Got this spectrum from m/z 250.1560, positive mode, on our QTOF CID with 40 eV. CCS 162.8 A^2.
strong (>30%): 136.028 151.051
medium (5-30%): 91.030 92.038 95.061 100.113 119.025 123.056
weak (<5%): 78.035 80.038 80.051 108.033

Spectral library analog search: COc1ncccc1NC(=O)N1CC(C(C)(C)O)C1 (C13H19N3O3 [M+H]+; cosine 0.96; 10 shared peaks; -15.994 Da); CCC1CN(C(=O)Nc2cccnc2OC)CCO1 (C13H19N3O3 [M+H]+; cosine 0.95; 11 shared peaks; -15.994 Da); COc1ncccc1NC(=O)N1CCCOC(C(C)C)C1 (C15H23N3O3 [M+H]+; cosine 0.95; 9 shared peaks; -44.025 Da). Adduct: [M+H]+. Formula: C13H19N3O2. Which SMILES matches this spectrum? COc1ncccc1NC(=O)N1CCC(C)CC1. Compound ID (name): N-(2-methoxypyridin-3-yl)-4-methylpiperidine-1-carboxamide.
